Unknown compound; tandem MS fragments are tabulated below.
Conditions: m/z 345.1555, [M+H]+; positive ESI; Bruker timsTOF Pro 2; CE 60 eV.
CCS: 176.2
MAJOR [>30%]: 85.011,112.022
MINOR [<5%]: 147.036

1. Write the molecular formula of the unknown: C18H21FN4S
2. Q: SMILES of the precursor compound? Cc1ncsc1CN(C)CC1CCN(c2ccc(F)cc2C#N)C1
